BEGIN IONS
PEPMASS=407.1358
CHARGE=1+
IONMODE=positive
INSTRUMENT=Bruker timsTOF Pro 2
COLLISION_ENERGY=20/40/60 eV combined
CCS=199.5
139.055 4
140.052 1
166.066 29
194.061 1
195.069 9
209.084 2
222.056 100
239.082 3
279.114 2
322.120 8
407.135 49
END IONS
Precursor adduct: [M+H]+. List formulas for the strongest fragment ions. 322.120 C18H16N3O3+, 239.082 C14H11N2O2+, 222.056 C14H8NO2+, 166.066 C12H8N+. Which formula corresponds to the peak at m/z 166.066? C12H8N+. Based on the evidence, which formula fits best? C21H18N4O5. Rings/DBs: 15. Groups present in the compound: amide, imide, urea, benzene ring. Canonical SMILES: c1ccccc1-c1nc2ccc(C(=O)NCCCN3C(=O)C(=O)N(C)C3=O)cc2o1.
